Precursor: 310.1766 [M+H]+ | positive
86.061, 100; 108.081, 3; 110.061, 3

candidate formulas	C15H23N3O4 (+1.5 ppm), C8H20F5N7 (-2.3 ppm), C16H24FN3S (+5.9 ppm), C15H23F4NO (-7.3 ppm), C14H26F2NO2P (+7.8 ppm); 20 CHNOPSFCl formulas within 10 ppm
formula	C15H23N3O4
precursor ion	C15H24N3O4+
fragments	86.061 C4H8NO+
smiles	C(C)c1noc(CC)c1CNC(=O)C1COCCN1C(C)=O
instrument	Bruker timsTOF Pro 2
collision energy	60 eV
ccs	242.3
